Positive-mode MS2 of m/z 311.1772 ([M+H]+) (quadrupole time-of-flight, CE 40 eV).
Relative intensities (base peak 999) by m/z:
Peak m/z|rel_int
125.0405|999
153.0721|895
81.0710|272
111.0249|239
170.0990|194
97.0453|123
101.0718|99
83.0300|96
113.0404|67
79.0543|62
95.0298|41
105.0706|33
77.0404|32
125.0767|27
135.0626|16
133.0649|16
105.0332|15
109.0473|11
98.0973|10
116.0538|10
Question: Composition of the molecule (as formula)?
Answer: C16H23FN2O3
Question: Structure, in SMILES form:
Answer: CC(COc1ccccc1F)NC(=O)NC1CCC(O)CC1
Question: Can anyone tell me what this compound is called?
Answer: 3-[1-(2-fluorophenoxy)propan-2-yl]-1-(4-hydroxycyclohexyl)urea
